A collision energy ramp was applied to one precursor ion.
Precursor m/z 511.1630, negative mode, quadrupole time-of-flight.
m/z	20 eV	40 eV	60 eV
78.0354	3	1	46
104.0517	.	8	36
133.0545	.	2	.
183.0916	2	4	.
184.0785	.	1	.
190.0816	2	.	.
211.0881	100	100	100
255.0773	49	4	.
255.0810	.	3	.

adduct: [2M-H]-
formula: C14H12N2O3
smiles: O=C(NC(C(=O)O)c1ccccc1)c1ccncc1
